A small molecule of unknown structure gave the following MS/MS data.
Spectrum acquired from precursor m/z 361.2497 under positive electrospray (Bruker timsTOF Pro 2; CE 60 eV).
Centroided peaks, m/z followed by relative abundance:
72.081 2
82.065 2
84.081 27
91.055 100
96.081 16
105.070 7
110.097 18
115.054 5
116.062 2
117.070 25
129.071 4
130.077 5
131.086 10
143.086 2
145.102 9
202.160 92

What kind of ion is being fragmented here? [M+H]+. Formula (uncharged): C21H32N2O3. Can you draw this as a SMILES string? C1CN(C(C)C(=O)NC(CC(C)C)C(=O)O)CCC1Cc1ccccc1.
